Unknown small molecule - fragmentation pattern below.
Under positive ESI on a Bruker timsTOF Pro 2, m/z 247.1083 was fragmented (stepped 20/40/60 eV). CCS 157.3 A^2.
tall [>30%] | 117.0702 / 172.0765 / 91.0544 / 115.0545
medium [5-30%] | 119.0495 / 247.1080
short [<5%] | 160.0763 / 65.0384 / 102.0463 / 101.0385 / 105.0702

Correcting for [M+H]+, the parent compound comes out at 247.1083 - 1.0073 = 246.1010 Da.
Neutral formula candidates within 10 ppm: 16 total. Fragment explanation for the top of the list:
C13H14N2O3 +2.4 ppm, 100%
C7H15N6O2P +6.6 ppm, 99%
C11H11FN6 -7.7 ppm, 62%
C13H14N2O3 accounts for the largest share of fragment intensity and is selected (+2.4 ppm, RDBE 8).
Diagnostic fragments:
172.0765 C11H10NO+, loss of C2H5NO2
160.0763 C10H10NO+, loss of C3H5NO2
91.0544 C7H7+, loss of C6H8N2O3
Bond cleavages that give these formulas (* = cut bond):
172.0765 *Cc1ncc(-c2ccc(C)cc2)o1
160.0763 *c1ncc(-c2ccc(C)cc2)o1
91.0544 *c1ccc(C)cc1
So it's Cc1ccc(-c2cnc(CNC(=O)CO)o2)cc1, which fits C13H14N2O3.
